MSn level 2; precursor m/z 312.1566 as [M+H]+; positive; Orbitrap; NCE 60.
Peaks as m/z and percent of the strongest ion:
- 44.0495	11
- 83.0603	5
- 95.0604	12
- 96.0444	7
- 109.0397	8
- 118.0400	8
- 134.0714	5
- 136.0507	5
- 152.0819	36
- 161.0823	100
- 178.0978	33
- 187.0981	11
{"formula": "C15H17N7O", "groups": "methoxy, aniline nitrogen, piperazine, pyrimidine", "smiles": "c12cc[nH]c1ncnc2N1CCN(c2nccc(OC)n2)CC1"}
